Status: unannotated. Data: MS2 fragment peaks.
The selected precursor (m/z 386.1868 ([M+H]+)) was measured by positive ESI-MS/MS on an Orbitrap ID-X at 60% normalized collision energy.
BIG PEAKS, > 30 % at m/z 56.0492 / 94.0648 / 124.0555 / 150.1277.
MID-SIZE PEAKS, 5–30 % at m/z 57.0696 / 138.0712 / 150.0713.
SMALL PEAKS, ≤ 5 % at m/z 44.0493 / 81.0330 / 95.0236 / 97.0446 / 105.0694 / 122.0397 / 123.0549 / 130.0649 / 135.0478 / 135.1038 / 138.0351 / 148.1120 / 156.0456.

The [M+H]+ assignment implies a neutral mass of 386.1868 - 1.0073 = 385.1795 Da.
The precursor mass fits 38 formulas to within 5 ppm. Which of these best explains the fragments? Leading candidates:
C16H25ClFN7O +0.5 ppm, 100%
C15H25FN7O2P +1.0 ppm, 100%
C21H24FN3O3 -1.7 ppm, 100%
C14H21F2N9O2 +2.3 ppm, 100%
C18H25F2N3O4 -4.6 ppm, 100%
The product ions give C21H24FN3O3 and C14H21F2N9O2 the same support; formula: C21H24FN3O3 (-1.7 ppm, RDBE 11).
Taking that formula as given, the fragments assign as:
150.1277 C10H16N+, loss of C11H9FN2O3
150.0713 C9H9FN+, loss of C12H16N2O3
124.0555 C7H7FN+, loss of C14H18N2O3
94.0648 C6H8N+, loss of C15H17FN2O3
56.0492 C3H6N+, loss of C18H19FN2O3
Structure: CC(C)(C)c1ccc(NC(=O)NCC2CN(c3ccc(F)cc3)C(=O)O2)cc1 (C21H24FN3O3).
